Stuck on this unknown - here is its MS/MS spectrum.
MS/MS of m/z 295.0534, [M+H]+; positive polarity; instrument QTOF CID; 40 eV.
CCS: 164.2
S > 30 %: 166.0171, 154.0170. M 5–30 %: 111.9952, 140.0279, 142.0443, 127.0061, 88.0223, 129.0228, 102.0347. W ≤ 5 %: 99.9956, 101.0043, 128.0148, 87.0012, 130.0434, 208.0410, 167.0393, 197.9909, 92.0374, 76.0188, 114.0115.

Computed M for [M+H]+: 295.0534 - 1.0073 = 294.0461
Taking C11H11ClN6S from the 67 candidates at 10 ppm (+2.3 ppm error, RDBE 9).
Fragment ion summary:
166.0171 C7H5ClN3+, loss of C4H7N3S
154.0170 C6H5ClN3+, loss of C5H7N3S
142.0443 C5H8N3S+, loss of C6H4ClN3
140.0279 C5H6N3S+, loss of C6H6ClN3
101.0043 C2H3N3S+, loss of C9H9ClN3
Each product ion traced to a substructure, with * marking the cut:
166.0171 *Cc1nnc2ccc(Cl)cn12
154.0170 *c1nnc2ccc(Cl)cn12
142.0443 *CNc1nc(CC)ns1
140.0279 *CNc1nc(CC)ns1
Name: N-({6-chloro-[1,2,4]triazolo[4,3-a]pyridin-3-yl}methyl)-3-ethyl-1,2,4-thiadiazol-5-amine; Formula: C11H11ClN6S; SMILES: CCc1nsc(NCc2nnc3ccc(Cl)cn23)n1
